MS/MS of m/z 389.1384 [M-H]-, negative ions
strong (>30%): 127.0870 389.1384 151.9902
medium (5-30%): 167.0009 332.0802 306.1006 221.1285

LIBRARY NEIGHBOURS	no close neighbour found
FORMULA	C19H23ClN4O3
FRAGMENTS	332.0802 C16H15ClN3O3-, 306.1006 C15H17ClN3O2-, 221.1285 C12H17N2O2-, 151.9902 C7H3ClNO-, 127.0870 C6H11N2O-
RDBE	10
SMILES	C1CC1NC(=O)CN(C)C(=O)C1CCN(c2noc3ccc(Cl)cc23)CC1
INSTRUMENT	Orbitrap ID-X
COLLISION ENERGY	NCE 20%
